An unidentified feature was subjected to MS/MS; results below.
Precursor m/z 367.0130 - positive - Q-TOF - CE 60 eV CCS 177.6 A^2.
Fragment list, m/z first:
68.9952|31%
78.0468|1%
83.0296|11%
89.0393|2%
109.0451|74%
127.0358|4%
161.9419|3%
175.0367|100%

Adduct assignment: [M+H]+
Neutral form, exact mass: 366.0053
Precursor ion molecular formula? C13H11ClF3N2O3S+
Assignment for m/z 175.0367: C8H6F3O+
Neutral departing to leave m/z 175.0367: C5H5ClN2O2S
Molecular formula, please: C13H10ClF3N2O3S
SMILES: CN(Cc1ccc(OC(F)(F)F)cc1)C(=O)c1snc(O)c1Cl
